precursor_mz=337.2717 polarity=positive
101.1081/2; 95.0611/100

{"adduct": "[M+H]+", "neutral_mass": "336.2638", "formula": "C17H32N6O", "fragments": "95.0611 C5H7N2+", "smiles": "CC(C)CC(CN)NC(=O)N1CCCN(Cc2cnn(C)c2)CC1", "instrument": "Bruker timsTOF Pro 2", "collision_energy": "60 eV", "ccs": "182.6"}
